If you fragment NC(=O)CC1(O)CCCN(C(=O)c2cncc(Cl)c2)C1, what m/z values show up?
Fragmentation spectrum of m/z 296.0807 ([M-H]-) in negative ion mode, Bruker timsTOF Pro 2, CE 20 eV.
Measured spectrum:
**strong, above 30% of base peak** 237.044
**medium, 5-30%** 201.067,238.043
**weak, below 5%** 219.031
